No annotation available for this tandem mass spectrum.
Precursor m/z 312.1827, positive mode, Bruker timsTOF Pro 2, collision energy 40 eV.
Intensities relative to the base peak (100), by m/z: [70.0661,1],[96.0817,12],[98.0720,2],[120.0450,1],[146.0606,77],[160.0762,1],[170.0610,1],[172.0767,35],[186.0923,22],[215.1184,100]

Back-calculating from [M+H]+, 312.1827 - 1.0073 yields a neutral mass of 311.1754 Da.
Tolerance 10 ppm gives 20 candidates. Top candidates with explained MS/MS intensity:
C14H22FN5O2 -1.1 ppm, 60%
C9H23ClFN9 +1.7 ppm, 100%
C17H21N5O +2.6 ppm, 100%
C9H25N7O3S +4.7 ppm, 69%
C12H21F4N5 +6.8 ppm, 77%
Candidate C17H21N5O preferred (+2.6 ppm, RDBE 10); candidates such as C9H23ClFN9 achieve the same coverage only with more heteroatom kinds.
Product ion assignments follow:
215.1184 C13H15N2O+, loss of C4H7N3
186.0923 C12H12NO+, loss of C5H10N4
172.0767 C11H10NO+, loss of C6H12N4
146.0606 C9H8NO+, loss of C8H14N4
96.0817 C6H10N+, loss of C11H12N4O
Annotation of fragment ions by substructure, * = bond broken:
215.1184 *CN1CCCC(c2nc3ccccc3o2)C1
186.0923 *CCCC(C*)c1nc2ccccc2o1
96.0817 *CN1CCCC(*)C1
The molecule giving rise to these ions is CCn1ncnc1CN1CCCC(c2nc3ccccc3o2)C1 (C17H21N5O).
